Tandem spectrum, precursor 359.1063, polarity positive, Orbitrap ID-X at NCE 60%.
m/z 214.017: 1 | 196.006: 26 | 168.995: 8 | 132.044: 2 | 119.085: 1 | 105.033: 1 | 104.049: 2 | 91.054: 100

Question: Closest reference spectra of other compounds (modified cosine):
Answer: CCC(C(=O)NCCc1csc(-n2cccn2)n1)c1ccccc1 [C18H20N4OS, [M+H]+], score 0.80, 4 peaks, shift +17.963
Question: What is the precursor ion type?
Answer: [M+H]+
Question: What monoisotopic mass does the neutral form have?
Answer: 358.0987
Question: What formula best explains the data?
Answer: C18H18N2O4S
Question: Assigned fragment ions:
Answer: 196.006 C8H6NO3S+, 168.995 C7H5O3S+, 91.054 C7H7+
Question: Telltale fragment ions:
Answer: 91.054 = benzyl/tropylium
Question: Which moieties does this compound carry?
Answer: amide; lactam; sulfonamide; benzene ring
Question: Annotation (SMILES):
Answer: S1(=O)(=O)c2ccccc2C(=O)N1CC(=O)NC(C)Cc1ccccc1
